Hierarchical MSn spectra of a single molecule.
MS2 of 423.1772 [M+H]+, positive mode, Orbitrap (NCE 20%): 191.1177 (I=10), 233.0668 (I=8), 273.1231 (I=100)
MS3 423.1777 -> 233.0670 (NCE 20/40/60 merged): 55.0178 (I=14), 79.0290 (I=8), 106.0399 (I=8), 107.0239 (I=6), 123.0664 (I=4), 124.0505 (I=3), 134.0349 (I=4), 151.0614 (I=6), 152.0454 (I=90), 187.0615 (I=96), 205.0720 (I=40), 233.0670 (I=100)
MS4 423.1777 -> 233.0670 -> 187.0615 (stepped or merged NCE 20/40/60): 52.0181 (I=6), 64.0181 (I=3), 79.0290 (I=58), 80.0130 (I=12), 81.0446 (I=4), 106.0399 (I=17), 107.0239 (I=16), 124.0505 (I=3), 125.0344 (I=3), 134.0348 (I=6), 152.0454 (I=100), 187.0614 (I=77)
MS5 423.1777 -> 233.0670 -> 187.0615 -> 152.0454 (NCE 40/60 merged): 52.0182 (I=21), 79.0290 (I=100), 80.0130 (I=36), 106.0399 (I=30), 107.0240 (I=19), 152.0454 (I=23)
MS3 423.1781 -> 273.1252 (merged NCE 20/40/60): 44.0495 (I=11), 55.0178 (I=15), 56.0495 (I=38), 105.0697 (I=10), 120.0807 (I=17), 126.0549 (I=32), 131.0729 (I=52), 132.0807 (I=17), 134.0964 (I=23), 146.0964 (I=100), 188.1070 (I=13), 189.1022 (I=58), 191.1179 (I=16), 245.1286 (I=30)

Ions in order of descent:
C21H23N6O4+ -(C11H14N2O)-> C10H9N4O3+ -(CH2O2)-> C9H7N4O+
C21H23N6O4+ -(C6H6N4O)-> C15H17N2O3+
1. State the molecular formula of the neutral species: C21H22N6O4
2. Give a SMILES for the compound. Cc1ccc(N2CCN(C(=O)CCC(=O)Nc3ccc4[nH]c(=O)[nH]c4n3)CC2=O)cc1
